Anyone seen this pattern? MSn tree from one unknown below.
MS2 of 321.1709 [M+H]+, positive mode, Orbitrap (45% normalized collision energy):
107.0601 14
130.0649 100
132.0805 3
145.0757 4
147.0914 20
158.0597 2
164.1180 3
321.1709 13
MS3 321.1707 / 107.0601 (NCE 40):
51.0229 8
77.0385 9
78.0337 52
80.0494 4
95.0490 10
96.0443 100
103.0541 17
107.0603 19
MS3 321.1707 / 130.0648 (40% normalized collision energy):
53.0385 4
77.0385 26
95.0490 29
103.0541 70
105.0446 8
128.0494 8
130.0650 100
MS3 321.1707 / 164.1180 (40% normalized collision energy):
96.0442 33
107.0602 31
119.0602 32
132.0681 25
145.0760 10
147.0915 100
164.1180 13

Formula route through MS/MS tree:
C19H21N4O+, minus C13H14N2O gives C6H7N2+
C19H21N4O+, minus C10H13N3O gives C9H8N+
C19H21N4O+, minus C10H7NO gives C9H14N3+
Neutral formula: C19H20N4O
Molecular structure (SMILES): O=C(Cn1ccc2ccccc21)NC1CCN(c2ccccn2)C1
